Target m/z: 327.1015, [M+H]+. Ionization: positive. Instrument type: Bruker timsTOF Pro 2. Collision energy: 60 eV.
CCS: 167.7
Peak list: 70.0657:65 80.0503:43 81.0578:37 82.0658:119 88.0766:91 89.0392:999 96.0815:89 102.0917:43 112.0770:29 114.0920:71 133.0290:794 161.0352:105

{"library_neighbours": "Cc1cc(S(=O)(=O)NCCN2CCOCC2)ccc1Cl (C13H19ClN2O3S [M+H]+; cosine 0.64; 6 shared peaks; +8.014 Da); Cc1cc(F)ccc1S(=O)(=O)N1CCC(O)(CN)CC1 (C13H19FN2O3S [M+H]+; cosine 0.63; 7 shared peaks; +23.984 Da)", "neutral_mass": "326.0936", "formula": "C14H18N2O5S", "fragments": "133.0290 C8H5O2+; 89.0392 C7H5+; 82.0658 C5H8N+", "smiles": "CN1CCOC(CNS(=O)(=O)c2ccc3c(c2)C(=O)OC3)C1"}
